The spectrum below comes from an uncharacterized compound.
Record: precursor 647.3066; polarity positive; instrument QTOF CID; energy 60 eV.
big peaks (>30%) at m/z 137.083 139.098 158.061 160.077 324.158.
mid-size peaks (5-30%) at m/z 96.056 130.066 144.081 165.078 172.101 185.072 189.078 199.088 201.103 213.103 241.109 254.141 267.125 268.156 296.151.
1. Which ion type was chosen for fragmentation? [2M+H]+
2. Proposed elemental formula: C16H17N7O
3. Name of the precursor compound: 4-{3-methyl-5H,6H,7H,8H-[1,2,4]triazolo[4,3-a]pyrazine-7-carbonyl}-1-(4-methylphenyl)-1H-1,2,3-triazole
4. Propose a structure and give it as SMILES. Cc1ccc(-n2cc(C(=O)N3CCn4c(C)nnc4C3)nn2)cc1
